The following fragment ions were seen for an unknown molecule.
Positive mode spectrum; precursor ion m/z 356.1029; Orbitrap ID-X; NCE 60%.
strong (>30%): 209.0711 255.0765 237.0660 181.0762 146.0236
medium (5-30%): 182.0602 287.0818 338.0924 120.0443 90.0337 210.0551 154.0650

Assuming [M+H]+, subtracting the adduct gives 356.1029 - 1.0073 = 355.0956 Da for the neutral.
Q: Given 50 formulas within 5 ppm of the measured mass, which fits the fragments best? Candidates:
C21H13N3O3 -0.2 ppm, 100%
C12H15FN7O3P -0.5 ppm, 100%
C11H11F2N9O3 +0.9 ppm, 100%
C14H13N9OS -2.1 ppm, 89%
C18H14FN3O4 -3.4 ppm, 92%
Rather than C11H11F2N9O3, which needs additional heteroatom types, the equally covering C21H13N3O3 is selected (-0.2 ppm, RDBE 17).
Peak-by-peak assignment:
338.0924 C21H12N3O2+, loss of water (H2O)
237.0660 C14H9N2O2+, loss of C7H5NO
209.0711 C13H9N2O+, loss of C8H5NO2
182.0602 C12H8NO+, loss of C9H6N2O2
120.0443 C7H6NO+, loss of C14H8N2O2
Explained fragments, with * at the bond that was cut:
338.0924 *c1cccc2c1-n1c(nc3ccccc3c1=O)-c1ccccc1NC2=O
237.0660 *c1cccc(O)c1-n1c(*)nc2ccccc2c1=O
120.0443 *C(=O)Nc1ccccc1*
These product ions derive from O=C1Nc2ccccc2-c2nc3ccccc3c(=O)n2-c2c(O)cccc21, molecular formula C21H13N3O3.
Superclass/class: Diazanaphthalenes / Benzodiazines
